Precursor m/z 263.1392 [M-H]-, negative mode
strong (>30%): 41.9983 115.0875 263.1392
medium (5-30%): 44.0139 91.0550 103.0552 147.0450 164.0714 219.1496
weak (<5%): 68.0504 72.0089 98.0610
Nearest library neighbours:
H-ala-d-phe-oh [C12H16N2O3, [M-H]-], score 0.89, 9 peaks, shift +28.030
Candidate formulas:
C9H21ClN6O (-0.2 ppm), C7H17FN8O2 (+2.4 ppm), C12H22F2N2S (-2.6 ppm), C14H20N2O3 (-3.5 ppm); 6 CHNOPSFCl formulas within 5 ppm
Candidate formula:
C14H20N2O3
Which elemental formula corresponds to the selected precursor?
C14H19N2O3-
Peak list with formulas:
219.1496 C13H19N2O-, 164.0714 C9H10NO2-, 147.0450 C9H7O2-, 115.0875 C5H11N2O-, 103.0552 C8H7-, 91.0550 C7H7-, 44.0139 CH2NO-, 41.9983 CNO-
Neutral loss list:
CO2 (carbon dioxide) to 219.1496
Class-specific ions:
41.9983 = cyanate
SMILES:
CC(C)C(N)C(=O)NC(Cc1ccccc1)C(=O)O
What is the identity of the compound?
H-val-phe-oh
Which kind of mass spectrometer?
Orbitrap ID-X, MSn scans merged into one pseudo-MS2
Which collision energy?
stepped or merged NCE 20/30/40/60
